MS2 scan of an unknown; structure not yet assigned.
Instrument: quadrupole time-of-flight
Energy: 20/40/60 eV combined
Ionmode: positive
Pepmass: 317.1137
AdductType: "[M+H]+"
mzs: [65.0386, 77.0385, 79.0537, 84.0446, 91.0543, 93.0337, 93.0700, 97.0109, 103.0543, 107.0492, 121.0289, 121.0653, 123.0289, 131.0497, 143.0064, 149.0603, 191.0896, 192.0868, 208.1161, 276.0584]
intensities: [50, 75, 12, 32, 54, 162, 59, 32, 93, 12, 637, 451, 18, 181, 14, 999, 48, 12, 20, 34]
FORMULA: C16H16N2O5
SMILES: C(=O)(OC)c1c[nH]c(=O)c(NC(=O)c2ccccc2OCC)c1
NAME: methyl 5-(2-ethoxybenzamido)-6-oxo-1,6-dihydropyridine-3-carboxylate
